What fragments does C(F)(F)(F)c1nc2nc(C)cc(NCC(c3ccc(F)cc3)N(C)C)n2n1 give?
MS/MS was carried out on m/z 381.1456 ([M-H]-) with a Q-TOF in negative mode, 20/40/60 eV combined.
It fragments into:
INTENSE, > 30 %:
381.146 160.063
MODERATE, 5–30 %:
229.058 133.052
FAINT, ≤ 5 %:
216.049 215.042
